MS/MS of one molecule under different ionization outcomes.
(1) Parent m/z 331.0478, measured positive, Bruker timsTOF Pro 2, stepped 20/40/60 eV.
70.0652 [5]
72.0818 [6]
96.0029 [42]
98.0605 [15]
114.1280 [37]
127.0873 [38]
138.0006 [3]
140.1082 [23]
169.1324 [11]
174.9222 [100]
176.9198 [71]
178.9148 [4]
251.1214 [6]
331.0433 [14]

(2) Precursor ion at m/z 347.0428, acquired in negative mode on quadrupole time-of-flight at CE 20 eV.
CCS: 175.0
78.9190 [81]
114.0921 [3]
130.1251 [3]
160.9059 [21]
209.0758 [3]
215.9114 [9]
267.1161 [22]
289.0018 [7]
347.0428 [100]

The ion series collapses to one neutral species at 348.0511 from 331.0478 as [M+H-H2O]+, 348.0501 from 347.0428 as [M-H]-.
Give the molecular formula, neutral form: C13H21BrN2O2S
Fragmentation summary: from the [M+H-H2O]+ precursor, 174.9222 C5H4BrS+, 140.1082 C8H14NO+, 127.0873 C6H11N2O+, 114.1280 C7H16N+, 96.0029 C5H4S+
Give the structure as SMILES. CC(C)N(CC(C)(C)O)C(=O)NCc1ccc(Br)s1
